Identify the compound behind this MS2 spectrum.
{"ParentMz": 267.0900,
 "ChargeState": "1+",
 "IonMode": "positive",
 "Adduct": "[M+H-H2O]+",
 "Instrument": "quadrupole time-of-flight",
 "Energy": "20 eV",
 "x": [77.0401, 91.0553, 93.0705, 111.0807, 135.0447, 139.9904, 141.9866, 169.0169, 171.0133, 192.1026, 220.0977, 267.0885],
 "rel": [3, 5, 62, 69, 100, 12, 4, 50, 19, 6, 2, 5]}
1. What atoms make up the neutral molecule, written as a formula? C13H17ClN2O3
2. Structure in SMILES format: CC(C)CC(CNC(=O)c1ccc(Cl)cn1)C(=O)O
